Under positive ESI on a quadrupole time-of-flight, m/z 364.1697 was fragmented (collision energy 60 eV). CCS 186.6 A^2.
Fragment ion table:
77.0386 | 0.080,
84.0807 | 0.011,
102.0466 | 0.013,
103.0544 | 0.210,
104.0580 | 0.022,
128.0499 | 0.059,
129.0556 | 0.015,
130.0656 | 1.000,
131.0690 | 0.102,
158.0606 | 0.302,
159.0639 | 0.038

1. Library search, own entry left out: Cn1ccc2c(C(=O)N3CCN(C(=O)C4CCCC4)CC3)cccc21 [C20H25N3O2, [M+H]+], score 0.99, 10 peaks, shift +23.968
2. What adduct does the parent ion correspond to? [M+H]+
3. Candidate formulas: C18H25N3O3S (+2.1 ppm), C12H28Cl2FN5O2 (+5.5 ppm), C11H25F3N5O3P (-6.3 ppm), C10H24ClF2N7O3 (+7.4 ppm), C15H27Cl2N5O (+8.7 ppm); 65 CHNOPSFCl formulas within 10 ppm
4. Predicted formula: C18H25N3O3S
5. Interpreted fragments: 158.0606 C10H8NO+; 130.0656 C9H8N+; 128.0499 C9H6N+; 77.0386 C6H5+
6. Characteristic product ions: 77.0386 = phenyl
7. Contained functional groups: amide; sulfonamide; benzene ring; indole; piperidine
8. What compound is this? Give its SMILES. CCN(C1CCN(C(=O)c2cccc3c2ccn3C)CC1)S(C)(=O)=O
